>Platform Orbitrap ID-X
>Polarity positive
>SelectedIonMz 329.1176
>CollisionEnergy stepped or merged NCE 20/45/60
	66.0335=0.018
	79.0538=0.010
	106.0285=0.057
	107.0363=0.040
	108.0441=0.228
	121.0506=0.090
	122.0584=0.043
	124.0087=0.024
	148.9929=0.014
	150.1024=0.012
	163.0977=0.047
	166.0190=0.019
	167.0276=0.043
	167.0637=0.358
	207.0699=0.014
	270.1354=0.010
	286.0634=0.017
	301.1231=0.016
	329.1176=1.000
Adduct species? [M+H]+
Possible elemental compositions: C15H16N6OS (-0.9 ppm), C22H16O3 (+1.2 ppm), C12H14F2N6O3 (+2.4 ppm), C12H17FN6O2S (-4.4 ppm); 34 CHNOPSFCl formulas within 5 ppm
Formula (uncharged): C15H16N6OS
Report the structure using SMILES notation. Cc1occc1-c1nnc2sc(-c3cc(CC(C)C)[nH]n3)nn12
